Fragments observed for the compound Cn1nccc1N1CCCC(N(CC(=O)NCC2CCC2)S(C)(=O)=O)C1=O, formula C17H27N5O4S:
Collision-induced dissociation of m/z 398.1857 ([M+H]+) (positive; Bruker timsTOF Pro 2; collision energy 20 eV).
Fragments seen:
LARGE (above 30% of base peak)	234.1117	318.1935 [C16H24N5O2+]	319.2009 [C16H25N5O2+]	398.1859 [C17H28N5O4S+]
MEDIUM (5-30%)	179.1061	193.1092 [C9H13N4O+]	205.1089 [C10H13N4O+]	207.1249 [C10H15N4O+]	233.1037 [C11H13N4O2+]	285.1023 [C11H17N4O3S+]
SMALL (below 5%)	150.1035 [C8H12N3+]
Ion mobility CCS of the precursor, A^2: 195.6
